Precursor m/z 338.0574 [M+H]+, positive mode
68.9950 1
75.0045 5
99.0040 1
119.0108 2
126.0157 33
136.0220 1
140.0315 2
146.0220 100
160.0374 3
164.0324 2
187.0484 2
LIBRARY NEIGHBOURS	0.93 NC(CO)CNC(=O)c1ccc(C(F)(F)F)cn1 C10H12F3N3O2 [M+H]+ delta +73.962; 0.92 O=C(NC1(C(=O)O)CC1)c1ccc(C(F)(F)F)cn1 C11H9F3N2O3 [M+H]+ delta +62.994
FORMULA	C15H10F3N3OS
PRECURSOR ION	C15H11F3N3OS+
FRAGMENTS	146.0220 C6H3F3N+
SMILES	CN(C(=O)c1ccc(C(F)(F)F)cn1)c1nc2ccccc2s1
INSTRUMENT	Bruker timsTOF Pro 2
COLLISION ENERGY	60 eV
CCS	169.8
